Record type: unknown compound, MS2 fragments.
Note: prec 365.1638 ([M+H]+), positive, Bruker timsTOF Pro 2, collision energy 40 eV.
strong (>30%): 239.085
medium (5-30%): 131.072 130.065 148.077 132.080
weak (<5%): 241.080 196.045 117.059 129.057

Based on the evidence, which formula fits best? C17H24N4O3S. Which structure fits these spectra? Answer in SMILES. CCCCc1noc(CN2CCc3ccc(S(=O)(=O)NCC)cc32)n1.
